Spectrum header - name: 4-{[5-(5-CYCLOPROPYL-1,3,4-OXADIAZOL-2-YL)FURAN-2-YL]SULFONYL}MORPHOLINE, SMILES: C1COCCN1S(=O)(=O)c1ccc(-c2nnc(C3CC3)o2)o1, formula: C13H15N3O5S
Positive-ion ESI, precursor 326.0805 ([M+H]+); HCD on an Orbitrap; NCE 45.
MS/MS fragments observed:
>30%	86.060 [C4H8NO+], 163.050 [C8H7N2O2+], 56.049 [C3H6N+], 69.033 [C4H5O+], 87.067 [C4H9NO+], 147.055 [C8H7N2O+]
5-30%	57.057 [C3H7N+], 84.044 [C4H6NO+]
